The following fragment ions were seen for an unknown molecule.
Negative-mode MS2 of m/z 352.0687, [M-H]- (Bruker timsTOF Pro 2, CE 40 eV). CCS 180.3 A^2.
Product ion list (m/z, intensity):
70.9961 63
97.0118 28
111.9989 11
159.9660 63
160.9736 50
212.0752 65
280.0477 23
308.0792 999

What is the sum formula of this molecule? C16H19NO4S2
Annotation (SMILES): Cc1cc(S(=O)(=O)N2CC3C4C=CC(CC4)C3C2)sc1C(=O)O
Proper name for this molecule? 5-{4-azatricyclo[5.2.2.0,2,6]undec-8-ene-4-sulfonyl}-3-methylthiophene-2-carboxylic acid
